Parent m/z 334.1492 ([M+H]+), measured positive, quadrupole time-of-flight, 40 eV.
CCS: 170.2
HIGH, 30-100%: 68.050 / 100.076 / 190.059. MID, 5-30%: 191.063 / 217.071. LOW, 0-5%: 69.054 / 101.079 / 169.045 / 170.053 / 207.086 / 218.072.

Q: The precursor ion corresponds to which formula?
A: C13H19F3N5O2+
Q: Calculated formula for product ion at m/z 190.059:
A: C7H7F3N3+
Q: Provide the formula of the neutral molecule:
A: C13H18F3N5O2
Q: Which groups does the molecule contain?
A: amide, methoxy, secondary amine, pyrrolidine, pyrimidine, trifluoromethyl
Q: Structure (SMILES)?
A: COC1CNC(C(=O)NCCNc2nccc(C(F)(F)F)n2)C1
